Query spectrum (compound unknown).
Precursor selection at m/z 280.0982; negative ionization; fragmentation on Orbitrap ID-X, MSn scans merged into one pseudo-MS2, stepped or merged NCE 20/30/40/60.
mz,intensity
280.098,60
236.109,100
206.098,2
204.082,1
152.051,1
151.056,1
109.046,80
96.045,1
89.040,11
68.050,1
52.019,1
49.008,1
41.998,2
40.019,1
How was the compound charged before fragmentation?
[M-H]-
Chemical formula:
C14H16FNO4
Assigned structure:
Cc1cc(F)ccc1C(=O)NC1(C(=O)O)CCOCC1
